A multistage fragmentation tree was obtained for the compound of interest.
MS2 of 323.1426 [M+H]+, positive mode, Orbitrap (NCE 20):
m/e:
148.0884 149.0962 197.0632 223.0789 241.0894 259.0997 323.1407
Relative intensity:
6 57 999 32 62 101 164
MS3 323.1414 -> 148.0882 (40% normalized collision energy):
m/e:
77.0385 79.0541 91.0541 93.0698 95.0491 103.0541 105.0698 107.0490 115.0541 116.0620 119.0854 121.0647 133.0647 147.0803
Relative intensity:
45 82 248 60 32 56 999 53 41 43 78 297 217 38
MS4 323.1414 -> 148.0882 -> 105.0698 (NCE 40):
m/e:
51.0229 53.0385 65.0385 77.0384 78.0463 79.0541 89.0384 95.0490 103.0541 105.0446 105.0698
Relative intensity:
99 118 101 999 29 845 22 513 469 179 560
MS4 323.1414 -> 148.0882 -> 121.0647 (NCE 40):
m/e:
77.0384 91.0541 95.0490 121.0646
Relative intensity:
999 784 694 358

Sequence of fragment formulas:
C16H23N2O3S+ -(C6H11N2O2S)-> C10H12O+ -(C2H3O)-> C8H9+
C16H23N2O3S+ -(C6H11N2O2S)-> C10H12O+ -(C2H3)-> C8H9O+
1. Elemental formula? C16H22N2O3S
2. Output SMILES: CCOc1ccc(C(C)(C)C)cc1S(=O)(=O)n1ccc(C)n1
